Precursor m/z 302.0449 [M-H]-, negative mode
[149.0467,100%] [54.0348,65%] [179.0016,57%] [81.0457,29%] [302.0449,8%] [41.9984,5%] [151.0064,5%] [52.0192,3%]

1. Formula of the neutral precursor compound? C13H10ClN5O2
2. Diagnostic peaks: 41.9984 = cyanate
3. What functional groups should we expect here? amide; benzene ring; pyrazole; aryl chloride
4. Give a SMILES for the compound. Cn1nccc1C(=O)Nc1nnc(-c2ccccc2Cl)o1
5. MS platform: Orbitrap ID-X, MSn scans merged into one pseudo-MS2
6. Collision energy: NCE 20/30/40/60 merged
